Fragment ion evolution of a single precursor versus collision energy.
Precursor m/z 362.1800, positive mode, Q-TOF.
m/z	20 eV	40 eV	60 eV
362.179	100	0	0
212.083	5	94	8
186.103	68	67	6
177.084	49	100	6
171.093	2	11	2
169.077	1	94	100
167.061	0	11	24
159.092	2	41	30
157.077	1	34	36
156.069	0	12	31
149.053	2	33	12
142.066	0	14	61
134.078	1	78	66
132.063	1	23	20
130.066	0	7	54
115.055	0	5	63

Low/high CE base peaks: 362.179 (C18H22F2N5O+) / 169.077 (C8H10FN2O+).
- Note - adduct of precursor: [M+H]+
- Which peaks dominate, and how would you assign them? 212.083 C12H10N3O+; 186.103 C11H12N3+; 177.084 C7H11F2N2O+; 171.093 C8H12FN2O+; 169.077 C8H10FN2O+; 167.061 C8H8FN2O+; 159.092 C7H12FN2O+; 157.077 C10H9N2+
- Elemental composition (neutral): C18H21F2N5O
- Canonical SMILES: O=C(NC1CCN(CC(F)F)C1)N1Cc2cnn(-c3ccccc3)c2C1
